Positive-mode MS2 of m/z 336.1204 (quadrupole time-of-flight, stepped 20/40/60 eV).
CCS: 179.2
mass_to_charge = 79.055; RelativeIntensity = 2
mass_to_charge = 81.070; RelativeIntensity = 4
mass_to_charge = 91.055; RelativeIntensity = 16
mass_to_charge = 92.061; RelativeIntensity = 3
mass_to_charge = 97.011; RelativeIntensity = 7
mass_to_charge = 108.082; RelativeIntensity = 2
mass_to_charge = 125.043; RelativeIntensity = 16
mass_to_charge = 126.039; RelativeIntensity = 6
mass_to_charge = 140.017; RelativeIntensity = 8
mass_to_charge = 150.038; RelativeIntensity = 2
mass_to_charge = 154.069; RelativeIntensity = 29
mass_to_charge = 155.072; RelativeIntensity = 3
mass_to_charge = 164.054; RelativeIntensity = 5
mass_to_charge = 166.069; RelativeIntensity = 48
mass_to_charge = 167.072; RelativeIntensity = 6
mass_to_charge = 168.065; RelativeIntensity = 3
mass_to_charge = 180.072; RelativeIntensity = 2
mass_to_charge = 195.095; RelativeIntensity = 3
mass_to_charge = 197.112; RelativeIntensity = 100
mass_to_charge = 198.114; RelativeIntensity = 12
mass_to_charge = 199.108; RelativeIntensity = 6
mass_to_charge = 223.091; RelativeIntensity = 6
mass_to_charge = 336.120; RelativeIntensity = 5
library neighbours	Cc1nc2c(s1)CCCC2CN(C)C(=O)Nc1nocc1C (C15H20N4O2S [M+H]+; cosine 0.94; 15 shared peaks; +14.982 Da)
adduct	[M+H]+
formula	C16H21N3OS2
fragments	223.091 C11H15N2OS+, 197.112 C10H17N2S+, 166.069 C9H12NS+, 164.054 C9H10NS+, 154.069 C8H12NS+, 140.017 C6H6NOS+, 125.043 C7H9S+, 97.011 C5H5S+
smiles	Cc1nc2c(s1)CCCC2CN(C)C(=O)Nc1cscc1C
